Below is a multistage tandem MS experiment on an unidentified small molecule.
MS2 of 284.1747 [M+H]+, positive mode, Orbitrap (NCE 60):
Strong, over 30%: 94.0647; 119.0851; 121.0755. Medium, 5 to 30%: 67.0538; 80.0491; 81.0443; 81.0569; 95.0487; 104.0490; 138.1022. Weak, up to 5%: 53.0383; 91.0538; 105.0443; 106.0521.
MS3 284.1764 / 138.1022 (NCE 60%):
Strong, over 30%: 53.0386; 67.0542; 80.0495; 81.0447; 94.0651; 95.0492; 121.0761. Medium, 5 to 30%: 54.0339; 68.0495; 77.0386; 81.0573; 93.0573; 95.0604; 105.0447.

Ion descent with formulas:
C17H22N3O+, minus C10H10O gives C7H12N3+
1. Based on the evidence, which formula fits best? C17H21N3O
2. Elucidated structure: CCc1cccc(CC(=O)NC2CCc3[nH]ncc3C2)c1
